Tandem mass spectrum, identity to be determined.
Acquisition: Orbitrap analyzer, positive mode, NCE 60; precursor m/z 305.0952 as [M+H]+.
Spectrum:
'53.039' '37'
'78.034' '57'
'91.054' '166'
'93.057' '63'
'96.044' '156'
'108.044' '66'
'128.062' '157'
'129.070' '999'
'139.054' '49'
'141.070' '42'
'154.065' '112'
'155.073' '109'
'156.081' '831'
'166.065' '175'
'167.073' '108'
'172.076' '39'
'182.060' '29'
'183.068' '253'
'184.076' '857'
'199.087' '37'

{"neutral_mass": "304.0882", "precursor_ion": "C15H17N2O3S+", "fragments": "184.076 C12H10NO+; 183.068 C12H9NO+; 156.081 C11H10N+", "formula": "C15H16N2O3S", "rdbe": "9", "smiles": "O=S(=O)(NCc1cccnc1Oc1ccccc1)C1CC1", "name": "N-[(2-PHENOXYPYRIDIN-3-YL)METHYL]CYCLOPROPANESULFONAMIDE"}
